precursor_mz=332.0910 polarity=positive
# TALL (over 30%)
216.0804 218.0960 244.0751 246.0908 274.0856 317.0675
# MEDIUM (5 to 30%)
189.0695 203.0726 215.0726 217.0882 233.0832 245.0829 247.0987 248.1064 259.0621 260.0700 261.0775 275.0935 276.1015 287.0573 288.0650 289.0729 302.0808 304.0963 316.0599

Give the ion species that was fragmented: [M]+
Which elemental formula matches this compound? C20H14NO4+
Annotate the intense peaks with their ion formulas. 274.0856 C18H12NO2+, 246.0908 C17H12NO+, 244.0751 C17H10NO+
Structural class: Benzophenanthridine alkaloids / Quaternary benzophenanthridine alkaloids
Detected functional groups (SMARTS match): benzene ring, pyridine
Molecular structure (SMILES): c1cc2c(c[n+](C)c3c4cc5c(cc4ccc23)OCO5)c2c1OCO2
Which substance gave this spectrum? Sanguinarine
Which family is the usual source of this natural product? Papaveraceae
MS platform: Orbitrap ID-X
CE: 60% (normalized)
